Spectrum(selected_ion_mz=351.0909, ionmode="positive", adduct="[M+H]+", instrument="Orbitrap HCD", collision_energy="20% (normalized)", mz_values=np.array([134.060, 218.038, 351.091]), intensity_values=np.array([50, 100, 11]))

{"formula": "C18H14N4O2S", "smiles": "COc1ccc(C2Nn3c(nnc3-c3cc4ccccc4o3)S2)cc1"}
